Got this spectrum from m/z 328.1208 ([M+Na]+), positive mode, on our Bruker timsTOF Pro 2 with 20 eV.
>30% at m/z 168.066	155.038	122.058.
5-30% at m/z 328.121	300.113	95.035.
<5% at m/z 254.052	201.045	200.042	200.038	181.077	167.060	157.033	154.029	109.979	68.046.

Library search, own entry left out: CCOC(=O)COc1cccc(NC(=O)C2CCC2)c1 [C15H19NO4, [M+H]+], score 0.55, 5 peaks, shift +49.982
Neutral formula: C14H19N5OS
Peak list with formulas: 122.058 C5H9NNaO+
Output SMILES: Cc1ccc(-n2nnnc2SC(C)C(=O)N(C)C)c(C)c1
